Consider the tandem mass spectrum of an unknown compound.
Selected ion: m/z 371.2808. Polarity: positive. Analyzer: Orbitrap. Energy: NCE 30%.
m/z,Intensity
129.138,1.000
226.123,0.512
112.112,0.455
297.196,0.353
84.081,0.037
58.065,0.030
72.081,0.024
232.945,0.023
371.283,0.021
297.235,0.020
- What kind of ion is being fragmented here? [M+H]+
- Molecule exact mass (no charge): 370.2733
- What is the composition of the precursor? C22H35N4O+
- Key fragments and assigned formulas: 297.196 C19H25N2O+; 226.123 C15H16NO+; 129.138 C7H17N2+; 112.112 C7H14N+; 84.081 C5H10N+; 58.065 C3H8N+
- Which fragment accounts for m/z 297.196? C19H25N2O+
- Which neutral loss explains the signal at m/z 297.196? C3H10N2
- Molecular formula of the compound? C22H34N4O
- How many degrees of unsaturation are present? 8
- Any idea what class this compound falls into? Benzenoids > Naphthalenes
- Which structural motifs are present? amide; primary amine; secondary amine; benzene ring
- Inferred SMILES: NCCCNCCCCNCCCNC(=O)Cc1cccc2ccccc12
- Compound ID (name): Naspm
